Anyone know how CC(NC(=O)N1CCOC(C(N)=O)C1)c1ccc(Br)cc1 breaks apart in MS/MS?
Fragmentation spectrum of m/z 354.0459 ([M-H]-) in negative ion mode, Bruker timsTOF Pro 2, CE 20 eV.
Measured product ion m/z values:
129.067:100 354.043:10 111.056:6 86.025:6 267.014:5 72.009:2
